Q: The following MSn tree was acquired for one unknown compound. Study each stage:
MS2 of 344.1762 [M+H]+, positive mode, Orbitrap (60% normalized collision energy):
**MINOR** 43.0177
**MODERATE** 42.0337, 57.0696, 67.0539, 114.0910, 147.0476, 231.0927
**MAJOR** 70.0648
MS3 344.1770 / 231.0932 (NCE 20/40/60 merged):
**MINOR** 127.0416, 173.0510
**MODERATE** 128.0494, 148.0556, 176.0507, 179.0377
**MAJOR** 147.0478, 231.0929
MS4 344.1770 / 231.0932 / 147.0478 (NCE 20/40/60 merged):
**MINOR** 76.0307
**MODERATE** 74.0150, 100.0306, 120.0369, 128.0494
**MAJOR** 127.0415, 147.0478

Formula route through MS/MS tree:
C19H23FN3O2+, minus C6H11NO gives C13H12FN2O+, minus C4H6NO gives C9H6FN+
Formula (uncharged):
C19H22FN3O2
Proposed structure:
O=C(NCC1CCN1C1CCOCC1)c1cc(F)c2ncccc2c1
